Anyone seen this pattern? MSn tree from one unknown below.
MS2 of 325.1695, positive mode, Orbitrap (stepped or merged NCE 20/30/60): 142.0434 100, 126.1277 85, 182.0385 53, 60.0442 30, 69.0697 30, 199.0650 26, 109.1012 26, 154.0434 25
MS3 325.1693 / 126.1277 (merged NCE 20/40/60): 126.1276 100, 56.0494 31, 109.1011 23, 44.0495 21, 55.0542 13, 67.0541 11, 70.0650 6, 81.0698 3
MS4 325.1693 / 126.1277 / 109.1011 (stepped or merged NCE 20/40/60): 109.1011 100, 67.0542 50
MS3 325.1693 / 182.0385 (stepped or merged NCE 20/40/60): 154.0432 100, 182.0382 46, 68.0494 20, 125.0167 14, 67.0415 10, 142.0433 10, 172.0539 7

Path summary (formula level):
C15H25N4O2S+, minus C7H9N3O2S gives C8H16N+, minus H3N gives C8H13+
C15H25N4O2S+, minus C8H17NO gives C7H8N3OS+
1. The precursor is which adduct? [M+H]+
2. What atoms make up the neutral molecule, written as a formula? C15H24N4O2S
3. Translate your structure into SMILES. N(C(=O)C[S+]([O-])c1n[nH]c(C2CC2)n1)C1CCCC(C)C1C
